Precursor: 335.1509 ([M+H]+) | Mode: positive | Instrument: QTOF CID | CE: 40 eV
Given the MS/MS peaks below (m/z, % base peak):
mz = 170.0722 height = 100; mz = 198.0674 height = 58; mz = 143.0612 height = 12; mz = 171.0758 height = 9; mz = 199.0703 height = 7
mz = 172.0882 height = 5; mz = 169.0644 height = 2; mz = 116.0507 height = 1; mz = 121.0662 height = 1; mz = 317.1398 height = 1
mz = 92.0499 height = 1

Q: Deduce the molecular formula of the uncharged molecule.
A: C19H18N4O2
Q: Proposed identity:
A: N-(3-ethoxyphenyl)-3-[(pyrazin-2-yl)amino]benzamide
Q: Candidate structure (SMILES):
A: CCOc1cccc(NC(=O)c2cccc(Nc3cnccn3)c2)c1
